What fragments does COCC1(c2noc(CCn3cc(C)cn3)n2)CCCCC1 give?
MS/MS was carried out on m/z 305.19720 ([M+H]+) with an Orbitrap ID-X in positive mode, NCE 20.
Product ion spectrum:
strong (>30%): 223.14464
medium (5-30%): 169.13396 170.11798 95.08562 83.06041
weak (<5%): 137.10761 191.11829
